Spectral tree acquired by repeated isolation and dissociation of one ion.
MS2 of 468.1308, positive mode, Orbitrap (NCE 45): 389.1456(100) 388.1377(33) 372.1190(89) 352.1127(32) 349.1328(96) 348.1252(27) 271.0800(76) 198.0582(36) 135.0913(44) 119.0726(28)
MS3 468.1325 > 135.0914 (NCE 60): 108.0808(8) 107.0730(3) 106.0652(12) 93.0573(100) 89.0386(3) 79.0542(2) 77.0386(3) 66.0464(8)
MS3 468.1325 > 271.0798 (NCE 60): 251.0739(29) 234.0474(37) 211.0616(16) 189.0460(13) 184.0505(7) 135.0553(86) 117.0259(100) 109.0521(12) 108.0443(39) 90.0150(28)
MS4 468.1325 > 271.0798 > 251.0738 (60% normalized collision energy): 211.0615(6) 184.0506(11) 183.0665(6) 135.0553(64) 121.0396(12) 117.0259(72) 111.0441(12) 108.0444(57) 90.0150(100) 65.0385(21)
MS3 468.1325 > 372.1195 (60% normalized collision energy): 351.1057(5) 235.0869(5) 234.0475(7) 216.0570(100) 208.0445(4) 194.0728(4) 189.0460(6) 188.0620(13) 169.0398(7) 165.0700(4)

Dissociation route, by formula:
C20H21F3N5O3S+ -(C12H10F3N3O3S)-> C8H11N2+
Q: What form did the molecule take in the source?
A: [M+H]+
Q: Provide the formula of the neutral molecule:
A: C20H20F3N5O3S
Q: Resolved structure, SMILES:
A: CN(c1cccc(CNc2nc(Nc3ccc(O)cc3)ncc2C(F)(F)F)c1)S(C)(=O)=O
